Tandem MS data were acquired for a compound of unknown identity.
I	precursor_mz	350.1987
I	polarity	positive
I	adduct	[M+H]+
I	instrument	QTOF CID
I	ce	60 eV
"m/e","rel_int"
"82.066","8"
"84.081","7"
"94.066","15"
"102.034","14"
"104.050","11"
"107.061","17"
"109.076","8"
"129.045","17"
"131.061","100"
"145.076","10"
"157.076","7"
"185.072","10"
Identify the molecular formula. C20H23N5O. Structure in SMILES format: Cc1n[nH]cc1C1CCN(C2CCN(c3ccc(C#N)cc3)C2=O)CC1.
